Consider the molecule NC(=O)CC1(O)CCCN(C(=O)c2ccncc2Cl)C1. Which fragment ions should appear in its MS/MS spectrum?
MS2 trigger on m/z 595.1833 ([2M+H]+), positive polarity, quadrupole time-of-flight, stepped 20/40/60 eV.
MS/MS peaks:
No. & m/z & I \\
1 & 298.096 & 100 \\
2 & 263.058 & 44 \\
3 & 280.085 & 35 \\
4 & 235.063 & 34 \\
5 & 139.991 & 16 \\
Collision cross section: 232.8
